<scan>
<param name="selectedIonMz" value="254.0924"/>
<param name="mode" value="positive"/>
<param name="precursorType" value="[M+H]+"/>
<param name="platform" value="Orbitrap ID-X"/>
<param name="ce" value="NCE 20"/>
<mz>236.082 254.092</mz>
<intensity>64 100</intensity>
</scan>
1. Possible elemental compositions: C14H11N3O2 (0.0 ppm), C6H13ClFN7O (-1.1 ppm), C7H11N9S (-2.7 ppm), C9H12ClN7 (+3.4 ppm); 8 CHNOPSFCl formulas within 5 ppm
2. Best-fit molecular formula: C14H11N3O2
3. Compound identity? 4-(1-phenyl-1H-pyrazol-4-yl)-1H-pyrrole-3-carboxylic acid
4. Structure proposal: n1(-c2ccccc2)cc(-c2c[nH]cc2C(=O)O)cn1
